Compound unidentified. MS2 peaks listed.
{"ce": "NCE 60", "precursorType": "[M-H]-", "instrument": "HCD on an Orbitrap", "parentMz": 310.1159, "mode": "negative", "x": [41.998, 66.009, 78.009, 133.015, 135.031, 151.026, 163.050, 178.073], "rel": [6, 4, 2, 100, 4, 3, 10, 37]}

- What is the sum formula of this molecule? C12H17N5O5
- Identify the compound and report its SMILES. CN(C)c1nc(=O)c2ncn(C3OC(CO)C(O)C3O)c2[nH]1
- What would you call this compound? N,N-Dimethylguanosine
